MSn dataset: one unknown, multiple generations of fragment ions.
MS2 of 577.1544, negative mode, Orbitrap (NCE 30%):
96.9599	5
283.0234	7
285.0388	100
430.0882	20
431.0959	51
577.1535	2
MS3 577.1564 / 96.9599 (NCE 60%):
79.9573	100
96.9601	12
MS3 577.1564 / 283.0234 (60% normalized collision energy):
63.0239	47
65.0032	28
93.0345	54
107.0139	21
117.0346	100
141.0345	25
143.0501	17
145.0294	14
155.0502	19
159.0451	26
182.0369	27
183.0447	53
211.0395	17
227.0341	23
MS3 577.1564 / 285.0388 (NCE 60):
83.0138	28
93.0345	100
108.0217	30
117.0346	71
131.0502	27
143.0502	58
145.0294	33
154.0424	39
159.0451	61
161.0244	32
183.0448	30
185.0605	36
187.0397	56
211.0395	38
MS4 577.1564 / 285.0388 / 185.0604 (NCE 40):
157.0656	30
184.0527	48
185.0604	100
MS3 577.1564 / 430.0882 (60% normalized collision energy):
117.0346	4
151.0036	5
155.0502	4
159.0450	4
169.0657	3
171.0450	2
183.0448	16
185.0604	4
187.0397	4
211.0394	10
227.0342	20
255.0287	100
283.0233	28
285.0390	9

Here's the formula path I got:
C27H29O14-, minus C12H22O8 gives C15H7O6-
C27H29O14-, minus C12H20O8 gives C15H9O6-
C27H29O14-, minus C6H11O4 gives C21H18O10-
Q: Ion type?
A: [M-H]-
Q: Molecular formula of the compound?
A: C27H30O14
Q: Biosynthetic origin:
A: Shikimates and Phenylpropanoids; Flavonoids
Q: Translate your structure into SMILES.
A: c1(OC2OC(C)C(O)C(O)C2O)cc(O)c2c(=O)c(OC3OC(C)C(O)C(O)C3O)c(-c3ccc(O)cc3)oc2c1
Q: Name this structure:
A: Kaempferitrin
